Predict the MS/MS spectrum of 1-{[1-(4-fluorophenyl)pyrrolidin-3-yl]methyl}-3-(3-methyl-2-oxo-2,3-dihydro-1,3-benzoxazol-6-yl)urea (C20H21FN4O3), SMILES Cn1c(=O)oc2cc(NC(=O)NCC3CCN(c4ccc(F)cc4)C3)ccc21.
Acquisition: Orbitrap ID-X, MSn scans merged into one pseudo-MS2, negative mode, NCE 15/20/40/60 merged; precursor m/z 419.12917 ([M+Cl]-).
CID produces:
m/z	intensité	attribution
419.12937	0.828
383.15267	0.497	C20H20FN4O3-
199.00938	0.033
183.98538	0.035
163.05101	0.416	C8H7N2O2-
162.98192	0.028
148.02768	1.000
120.03297	0.032
119.02516	0.022	C6H3N2O-
